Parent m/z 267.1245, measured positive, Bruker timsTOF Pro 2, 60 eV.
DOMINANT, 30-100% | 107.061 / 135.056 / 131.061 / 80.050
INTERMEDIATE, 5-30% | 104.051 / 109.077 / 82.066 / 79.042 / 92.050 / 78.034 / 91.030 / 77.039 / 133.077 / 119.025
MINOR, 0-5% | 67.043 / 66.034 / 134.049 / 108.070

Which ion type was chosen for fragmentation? [M+H]+
Formula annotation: C15H14N4O
Output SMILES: Cc1ncccc1NC(=O)Cc1c[nH]c2ncccc12
Identity: N-(2-methylpyridin-3-yl)-2-{1H-pyrrolo[2,3-b]pyridin-3-yl}acetamide
